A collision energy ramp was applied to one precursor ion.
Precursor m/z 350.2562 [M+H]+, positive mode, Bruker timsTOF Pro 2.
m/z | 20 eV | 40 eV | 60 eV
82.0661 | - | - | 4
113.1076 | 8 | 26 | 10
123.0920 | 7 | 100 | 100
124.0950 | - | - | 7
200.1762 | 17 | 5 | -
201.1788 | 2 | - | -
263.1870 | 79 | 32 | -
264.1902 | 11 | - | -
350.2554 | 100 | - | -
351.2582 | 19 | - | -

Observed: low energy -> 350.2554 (C18H32N5O2+) base peak; high energy -> 123.0920 (C7H11N2+) base peak.
Q: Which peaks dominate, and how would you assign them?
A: 263.1870 C14H23N4O+; 200.1762 C10H22N3O+; 123.0920 C7H11N2+; 113.1076 C6H13N2+
Q: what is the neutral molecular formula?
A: C18H31N5O2
Q: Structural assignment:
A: Cc1n[nH]c(C)c1C(C)C(=O)N1CCN(C(C)C(=O)NC(C)C)CC1
